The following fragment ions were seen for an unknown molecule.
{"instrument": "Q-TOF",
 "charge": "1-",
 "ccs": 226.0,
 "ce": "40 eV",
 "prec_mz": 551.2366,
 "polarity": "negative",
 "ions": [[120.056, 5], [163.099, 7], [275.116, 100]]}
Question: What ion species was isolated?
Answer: [2M-H]-
Question: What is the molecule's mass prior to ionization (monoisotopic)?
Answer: 276.1222
Question: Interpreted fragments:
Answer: 275.116 C13H15N4O3-, 163.099 C8H11N4-, 120.056 C6H6N3-
Question: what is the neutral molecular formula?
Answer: C13H16N4O3
Question: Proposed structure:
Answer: O=C(O)C1CC1C(=O)N1CCN(c2cccnn2)CC1
